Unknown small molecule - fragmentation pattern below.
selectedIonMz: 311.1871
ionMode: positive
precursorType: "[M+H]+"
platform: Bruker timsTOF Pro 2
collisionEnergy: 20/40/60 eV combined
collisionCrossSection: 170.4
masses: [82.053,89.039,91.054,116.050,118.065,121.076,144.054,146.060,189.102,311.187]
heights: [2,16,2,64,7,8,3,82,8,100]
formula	C18H22N4O
smiles	COc1ccc(C#N)cc1CN(C)CC1CCc2nccn2C1
name	3-{[({5H,6H,7H,8H-imidazo[1,2-a]pyridin-6-yl}methyl)(methyl)amino]methyl}-4-methoxybenzonitrile
